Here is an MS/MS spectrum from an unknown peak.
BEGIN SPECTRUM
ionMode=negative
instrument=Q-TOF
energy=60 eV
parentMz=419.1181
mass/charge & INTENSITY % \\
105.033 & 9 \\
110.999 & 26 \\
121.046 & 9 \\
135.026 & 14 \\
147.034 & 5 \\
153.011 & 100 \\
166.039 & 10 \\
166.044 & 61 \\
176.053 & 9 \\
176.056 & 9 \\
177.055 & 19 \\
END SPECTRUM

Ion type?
[M+HCOO]-
Write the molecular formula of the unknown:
C20H20ClFN2O2
Structure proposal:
O=C(NC1CC1c1cccc(F)c1)N1CCOC(c2ccc(Cl)cc2)C1
Exam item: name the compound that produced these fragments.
2-(4-chlorophenyl)-N-[2-(3-fluorophenyl)cyclopropyl]morpholine-4-carboxamide
